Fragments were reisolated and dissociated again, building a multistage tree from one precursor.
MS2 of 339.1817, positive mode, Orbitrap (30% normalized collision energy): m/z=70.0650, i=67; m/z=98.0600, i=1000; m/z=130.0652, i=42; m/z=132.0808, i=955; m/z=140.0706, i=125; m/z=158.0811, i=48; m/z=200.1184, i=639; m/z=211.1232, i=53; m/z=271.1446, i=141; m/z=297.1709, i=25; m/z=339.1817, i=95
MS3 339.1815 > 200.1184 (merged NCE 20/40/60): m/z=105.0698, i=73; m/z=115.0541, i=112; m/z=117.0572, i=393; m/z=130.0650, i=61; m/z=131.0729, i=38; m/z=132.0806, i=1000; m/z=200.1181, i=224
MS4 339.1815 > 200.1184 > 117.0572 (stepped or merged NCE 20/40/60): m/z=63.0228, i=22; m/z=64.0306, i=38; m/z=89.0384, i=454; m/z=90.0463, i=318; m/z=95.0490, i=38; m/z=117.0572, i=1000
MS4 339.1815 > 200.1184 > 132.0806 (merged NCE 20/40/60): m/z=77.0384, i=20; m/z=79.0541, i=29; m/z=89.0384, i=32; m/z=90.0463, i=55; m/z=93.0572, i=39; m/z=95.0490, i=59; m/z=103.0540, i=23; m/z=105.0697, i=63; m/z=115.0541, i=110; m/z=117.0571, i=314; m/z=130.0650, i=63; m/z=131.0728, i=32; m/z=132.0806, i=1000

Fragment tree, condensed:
C19H23N4O2+ -(C7H9NO2)-> C12H14N3+ -(C4H7N2)-> C8H7N+
C19H23N4O2+ -(C7H9NO2)-> C12H14N3+ -(C3H4N2)-> C9H10N+
What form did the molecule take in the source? [M+H]+
What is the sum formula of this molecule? C19H22N4O2
Enter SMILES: N1(C(C)=O)CCC(C(=O)N2CC(n3cccn3)Cc3ccccc32)C1
